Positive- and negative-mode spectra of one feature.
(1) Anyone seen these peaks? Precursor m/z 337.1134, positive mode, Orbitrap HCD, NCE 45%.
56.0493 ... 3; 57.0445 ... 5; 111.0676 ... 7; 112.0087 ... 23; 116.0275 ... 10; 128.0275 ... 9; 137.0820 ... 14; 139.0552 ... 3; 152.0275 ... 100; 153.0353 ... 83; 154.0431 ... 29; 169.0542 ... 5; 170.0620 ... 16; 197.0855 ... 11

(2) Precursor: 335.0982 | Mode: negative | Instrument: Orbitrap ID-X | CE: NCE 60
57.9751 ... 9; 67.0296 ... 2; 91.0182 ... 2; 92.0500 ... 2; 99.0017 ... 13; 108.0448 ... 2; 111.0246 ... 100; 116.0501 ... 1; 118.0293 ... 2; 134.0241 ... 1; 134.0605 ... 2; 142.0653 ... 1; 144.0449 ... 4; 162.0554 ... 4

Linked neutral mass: 336.1061 from 337.1134 as [M+H]+; 336.1055 from 335.0982 as [M-H]-
Write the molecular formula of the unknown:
C15H17FN4O2S
Give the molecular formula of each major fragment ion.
from the [M-H]- precursor, 162.0554 C9H8NO2-, 144.0449 C9H6NO-, 111.0246 C6H4FO-, 99.0017 C3H3N2S-
SMILES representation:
Cc1nnc(N2CC(NC(=O)C(C)Oc3ccccc3F)C2)s1
State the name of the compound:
2-(2-Fluorophenoxy)-N-[1-(5-methyl-1,3,4-thiadiazol-2-yl)azetidin-3-yl]propanamide
